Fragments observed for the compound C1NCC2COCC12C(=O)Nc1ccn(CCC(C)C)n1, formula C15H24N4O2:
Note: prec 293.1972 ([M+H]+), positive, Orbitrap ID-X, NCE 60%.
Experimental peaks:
strong (>30%): 44.0493 55.0540 67.0540 82.0648 83.0489 84.0553 111.0438 154.1338
medium (5-30%): 94.0649 96.0554 109.0282 112.0755
